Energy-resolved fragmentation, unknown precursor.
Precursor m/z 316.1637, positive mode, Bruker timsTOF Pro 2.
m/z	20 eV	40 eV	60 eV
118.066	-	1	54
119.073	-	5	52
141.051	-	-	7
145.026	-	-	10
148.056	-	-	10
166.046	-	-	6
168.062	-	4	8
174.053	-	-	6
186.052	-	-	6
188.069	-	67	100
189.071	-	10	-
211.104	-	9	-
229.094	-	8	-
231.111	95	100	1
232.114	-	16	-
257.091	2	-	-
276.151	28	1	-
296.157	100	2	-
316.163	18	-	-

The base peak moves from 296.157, C15H20F2N3O+, at the lowest energy to 188.069, C9H9F3N+, at the highest.
ADDUCT	[M+H]+
FORMULA	C15H20F3N3O
NAME	2-amino-1-{4-[4-(trifluoromethyl)phenyl]piperazin-1-yl}butan-1-one
SMILES	C(N)(CC)C(=O)N1CCN(c2ccc(C(F)(F)F)cc2)CC1
